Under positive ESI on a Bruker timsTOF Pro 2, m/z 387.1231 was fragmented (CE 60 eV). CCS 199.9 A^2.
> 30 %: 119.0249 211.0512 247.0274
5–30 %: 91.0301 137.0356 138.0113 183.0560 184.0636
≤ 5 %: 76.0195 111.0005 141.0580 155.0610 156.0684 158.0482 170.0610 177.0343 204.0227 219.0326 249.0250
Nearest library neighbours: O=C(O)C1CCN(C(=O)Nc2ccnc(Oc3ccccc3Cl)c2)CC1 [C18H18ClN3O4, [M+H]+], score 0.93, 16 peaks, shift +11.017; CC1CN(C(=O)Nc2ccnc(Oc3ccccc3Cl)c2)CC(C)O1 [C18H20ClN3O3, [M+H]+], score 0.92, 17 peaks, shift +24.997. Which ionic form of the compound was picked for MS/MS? [M+H]+. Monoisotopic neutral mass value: 386.1146. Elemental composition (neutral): C19H19ClN4O3. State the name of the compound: N-[2-(2-chlorophenoxy)pyridin-4-yl]-3-(cyclopropylmethyl)-4-oxoimidazolidine-1-carboxamide. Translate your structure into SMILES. O=C1CN(C(=O)Nc2ccnc(Oc3ccccc3Cl)c2)CN1CC1CC1.
